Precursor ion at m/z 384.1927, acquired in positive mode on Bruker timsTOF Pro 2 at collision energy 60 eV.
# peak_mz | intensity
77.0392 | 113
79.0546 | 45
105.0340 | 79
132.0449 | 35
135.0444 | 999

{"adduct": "[M+H]+", "formula": "C21H25N3O4", "smiles": "CC(C)(C)NC(=O)c1ccccc1NCC(=O)NCc1ccc2c(c1)OCO2"}
